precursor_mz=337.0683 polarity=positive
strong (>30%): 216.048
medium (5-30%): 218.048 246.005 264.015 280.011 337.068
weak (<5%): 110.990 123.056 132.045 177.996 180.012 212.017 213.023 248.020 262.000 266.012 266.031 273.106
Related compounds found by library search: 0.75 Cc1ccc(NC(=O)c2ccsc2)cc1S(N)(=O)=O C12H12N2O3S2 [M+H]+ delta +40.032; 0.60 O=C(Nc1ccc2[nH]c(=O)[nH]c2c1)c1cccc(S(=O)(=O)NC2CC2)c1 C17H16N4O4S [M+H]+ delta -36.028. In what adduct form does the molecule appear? [M+H]+. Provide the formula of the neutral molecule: C15H16N2O3S2. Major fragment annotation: 280.011 C12H10NO3S2+, 264.015 C12H10NO2S2+, 216.048 C12H10NOS+, 180.012 C8H6NO2S+, 132.045 C8H6NO+, 110.990 C5H3OS+. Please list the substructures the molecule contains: amide, sulfonamide, benzene ring, thiophene. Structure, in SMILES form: N(C1CC1)S(=O)(=O)c1cccc(NC(=O)c2ccsc2)c1C. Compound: N-[3-(cyclopropylsulfamoyl)-2-methylphenyl]thiophene-3-carboxamide. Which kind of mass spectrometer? Bruker timsTOF Pro 2. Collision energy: 20 eV. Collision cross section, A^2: 179.8.
